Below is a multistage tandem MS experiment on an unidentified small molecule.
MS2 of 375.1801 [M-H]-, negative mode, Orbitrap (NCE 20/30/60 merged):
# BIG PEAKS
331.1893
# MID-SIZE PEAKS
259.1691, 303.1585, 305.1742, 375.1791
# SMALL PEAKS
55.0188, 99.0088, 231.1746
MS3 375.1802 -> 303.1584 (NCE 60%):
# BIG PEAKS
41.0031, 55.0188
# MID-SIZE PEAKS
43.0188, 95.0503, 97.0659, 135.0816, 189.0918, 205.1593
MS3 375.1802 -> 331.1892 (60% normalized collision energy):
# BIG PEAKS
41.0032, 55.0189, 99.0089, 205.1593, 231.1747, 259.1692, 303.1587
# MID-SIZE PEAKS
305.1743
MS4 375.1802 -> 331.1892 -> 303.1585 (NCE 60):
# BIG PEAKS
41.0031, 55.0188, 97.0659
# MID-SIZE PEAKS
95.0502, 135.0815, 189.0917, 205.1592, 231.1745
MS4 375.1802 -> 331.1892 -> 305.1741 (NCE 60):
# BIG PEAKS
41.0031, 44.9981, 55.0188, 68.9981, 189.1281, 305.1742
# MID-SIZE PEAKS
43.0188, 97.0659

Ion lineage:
C21H27O6- -(C3H4O2)-> C18H23O4-
C21H27O6- -(CO2)-> C20H27O4- -(C2H4)-> C18H23O4-
C21H27O6- -(CO2)-> C20H27O4- -(C2H2)-> C18H25O4-
1. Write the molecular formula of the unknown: C21H28O6
2. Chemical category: Organoheterocyclic compounds / Naphthopyrans
3. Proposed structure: CC12CCC3C(C)(C)C(O)CCC3(C)C1Cc1c(oc(C(=O)O)cc1=O)O2
